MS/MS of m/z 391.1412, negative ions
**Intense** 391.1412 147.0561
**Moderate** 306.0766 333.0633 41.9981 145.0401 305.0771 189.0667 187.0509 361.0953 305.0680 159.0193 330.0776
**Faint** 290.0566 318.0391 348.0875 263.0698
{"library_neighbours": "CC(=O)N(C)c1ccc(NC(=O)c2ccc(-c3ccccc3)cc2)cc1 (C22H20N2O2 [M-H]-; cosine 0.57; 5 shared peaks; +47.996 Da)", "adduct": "[M-H]-", "candidate_formulas": "C21H20N4O4 (+0.1 ppm), C24H19F3N2 (-4.0 ppm), C9H23F3N10S2 (-4.1 ppm); 69 CHNOPSFCl formulas within 5 ppm", "formula": "C21H20N4O4", "precursor_ion": "C21H19N4O4-", "fragments": "333.0633 C17H9N4O4-; 187.0509 C10H7N2O2-; 41.9981 CNO-", "diagnostic_ions": "41.9981 = cyanate", "smiles": "CC(=O)Nc1cccc(-c2nc(-c3ccc4c(c3)oc(=O)n4C(C)C)no2)c1C", "name": "N-(2-METHYL-3-{3-[2-OXO-3-(PROPAN-2-YL)-2,3-DIHYDRO-1,3-BENZOXAZOL-6-YL]-1,2,4-OXADIAZOL-5-YL}PHENYL)ACETAMIDE", "instrument": "Orbitrap ID-X", "collision_energy": "merged NCE 20/45/60"}
